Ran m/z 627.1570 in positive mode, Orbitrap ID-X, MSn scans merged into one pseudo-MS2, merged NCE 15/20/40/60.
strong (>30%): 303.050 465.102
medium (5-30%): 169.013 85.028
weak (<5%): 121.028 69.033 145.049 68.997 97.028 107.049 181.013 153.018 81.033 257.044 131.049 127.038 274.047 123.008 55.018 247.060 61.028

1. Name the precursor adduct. [M+H]+
2. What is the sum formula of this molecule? C27H30O17
3. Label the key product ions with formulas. 465.102 C21H21O12+; 303.050 C15H11O7+; 85.028 C4H5O2+; 69.033 C4H5O+
4. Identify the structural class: Flavonoids
5. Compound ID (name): Linocinamarin
6. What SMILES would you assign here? O=c1c(OC2OC(CO)C(O)C(O)C2O)c(-c2ccc(O)cc2)oc2c(OC3OC(CO)C(O)C(O)C3O)c(O)cc(O)c12
